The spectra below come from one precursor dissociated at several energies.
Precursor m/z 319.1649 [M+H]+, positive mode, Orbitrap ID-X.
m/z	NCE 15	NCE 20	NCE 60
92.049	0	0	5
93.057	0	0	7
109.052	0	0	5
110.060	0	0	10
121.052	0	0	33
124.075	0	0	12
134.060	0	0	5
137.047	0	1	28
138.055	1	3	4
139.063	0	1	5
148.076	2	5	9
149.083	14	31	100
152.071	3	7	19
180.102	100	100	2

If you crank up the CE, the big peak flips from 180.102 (C10H14NO2+) to 149.083 (C9H11NO+).
Q: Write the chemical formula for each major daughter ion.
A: 180.102 C10H14NO2+, 152.071 C8H10NO2+, 149.083 C9H11NO+, 137.047 C7H7NO2+, 124.075 C7H10NO+, 121.052 C7H7NO+, 110.060 C6H8NO+
Q: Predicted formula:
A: C17H22N2O4
Q: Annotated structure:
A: COc1cc(N)ccc1OCCCOc1ccc(N)cc1OC
Q: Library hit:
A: 4-[3-(4-amino-2-methoxyphenoxy)propoxy]-3-methoxyaniline
